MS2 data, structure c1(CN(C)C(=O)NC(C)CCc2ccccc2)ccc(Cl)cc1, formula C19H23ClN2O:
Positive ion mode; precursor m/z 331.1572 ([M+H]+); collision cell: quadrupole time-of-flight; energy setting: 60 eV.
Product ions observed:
m/z | Height | annotation
89.039 | 17 | C7H5+
90.047 | 6 | C7H6+
91.055 | 25 | C7H7+
99.000 | 7 | 
125.016 | 100 | C7H6Cl+
Collision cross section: 177.6
